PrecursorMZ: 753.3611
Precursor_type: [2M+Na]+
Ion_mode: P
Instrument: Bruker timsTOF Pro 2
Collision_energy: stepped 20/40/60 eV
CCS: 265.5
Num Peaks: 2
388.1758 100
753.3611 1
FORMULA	C20H23N5O2
